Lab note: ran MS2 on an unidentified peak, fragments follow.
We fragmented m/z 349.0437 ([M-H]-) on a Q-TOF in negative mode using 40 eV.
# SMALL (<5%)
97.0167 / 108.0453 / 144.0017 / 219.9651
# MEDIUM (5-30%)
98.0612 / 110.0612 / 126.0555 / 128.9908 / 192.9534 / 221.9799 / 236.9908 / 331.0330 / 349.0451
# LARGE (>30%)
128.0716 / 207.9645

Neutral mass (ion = [M-H]-): 349.0437 + 1.0073 = 350.0510 Da.
137 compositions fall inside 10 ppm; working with C13H16ClFN2O4S (+1.8 ppm; RDBE 6).
Product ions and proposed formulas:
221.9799 C7H6ClFNO2S-, loss of C6H9NO2
207.9645 C6H4ClFNO2S-, loss of C7H11NO2
192.9534 C6H3ClFO2S-, loss of C7H12N2O2
128.9908 C6H3ClF-, loss of C7H12N2O4S
128.0716 C6H10NO2-, loss of C7H5ClFNO2S
126.0555 C6H8NO2-, loss of C7H7ClFNO2S
98.0612 C5H8NO-, loss of C8H7ClFNO3S
Rough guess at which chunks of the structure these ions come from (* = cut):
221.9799 *CNS(=O)(=O)c1ccc(F)c(Cl)c1
207.9645 *NS(=O)(=O)c1ccc(F)c(Cl)c1
192.9534 *S(=O)(=O)c1ccc(F)c(Cl)c1
128.9908 *c1ccc(F)c(Cl)c1
Structure: NC(=O)C1(CNS(=O)(=O)c2ccc(F)c(Cl)c2)CCOCC1 (C13H16ClFN2O4S).
